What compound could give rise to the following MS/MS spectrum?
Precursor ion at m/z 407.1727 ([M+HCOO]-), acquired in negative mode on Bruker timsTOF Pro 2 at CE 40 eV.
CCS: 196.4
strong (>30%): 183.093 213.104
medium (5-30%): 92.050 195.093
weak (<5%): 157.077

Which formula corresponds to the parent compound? C21H22N4O2. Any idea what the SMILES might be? Cc1cncc(CNC(=O)C2CCOC2c2cnn(-c3ccccc3)c2)c1.
